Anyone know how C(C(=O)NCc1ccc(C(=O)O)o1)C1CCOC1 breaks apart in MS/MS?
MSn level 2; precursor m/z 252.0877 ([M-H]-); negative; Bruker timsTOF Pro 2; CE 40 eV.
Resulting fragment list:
strong, >30%:
96.046
medium, 5-30%:
81.022 98.062 128.071
weak, <5%:
126.056
CCS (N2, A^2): 163.4
